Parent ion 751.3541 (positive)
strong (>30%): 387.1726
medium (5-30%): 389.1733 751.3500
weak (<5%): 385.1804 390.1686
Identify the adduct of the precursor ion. [2M+Na]+. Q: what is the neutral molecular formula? C19H28N2O3S. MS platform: Bruker timsTOF Pro 2. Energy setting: 20 eV. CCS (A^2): 270.2.
